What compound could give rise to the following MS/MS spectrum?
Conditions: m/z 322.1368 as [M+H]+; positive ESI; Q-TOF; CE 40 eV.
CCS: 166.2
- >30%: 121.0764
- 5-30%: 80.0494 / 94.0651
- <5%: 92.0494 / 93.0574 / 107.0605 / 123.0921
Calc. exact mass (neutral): 321.1289
Identify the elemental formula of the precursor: C16H18F2N3O2+
Formula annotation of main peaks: 121.0764 C7H9N2+, 94.0651 C6H8N+, 93.0574 C6H7N+, 92.0494 C6H6N+, 80.0494 C5H6N+
m/z 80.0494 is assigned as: C5H6N+
Single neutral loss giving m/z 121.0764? C9H9F2NO2
What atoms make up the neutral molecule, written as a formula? C16H17F2N3O2
Rings/DBs: 9
What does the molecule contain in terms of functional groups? urea, benzene ring, pyridine, aryl fluoride
Write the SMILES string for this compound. CN(Cc1ccncc1)C(=O)NCCOc1ccc(F)c(F)c1
